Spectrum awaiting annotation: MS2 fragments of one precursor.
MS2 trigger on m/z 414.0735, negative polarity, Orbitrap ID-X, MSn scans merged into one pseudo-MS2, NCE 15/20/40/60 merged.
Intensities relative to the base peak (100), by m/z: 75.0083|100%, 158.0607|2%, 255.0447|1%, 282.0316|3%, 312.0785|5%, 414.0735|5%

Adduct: [M-H]-. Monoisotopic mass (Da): 415.0823. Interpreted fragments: 312.0785 C18H15ClNO2-; 282.0316 C16H9ClNO2-; 75.0083 C2H3O3-. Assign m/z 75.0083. C2H3O3-. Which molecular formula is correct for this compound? C21H18ClNO6. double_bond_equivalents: 13. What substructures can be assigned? carboxylic acid, ester, methoxy, benzene ring, indole, aryl chloride. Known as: acemetacin. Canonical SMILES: COc1ccc2c(c1)c(CC(=O)OCC(=O)O)c(C)n2C(=O)c1ccc(Cl)cc1.
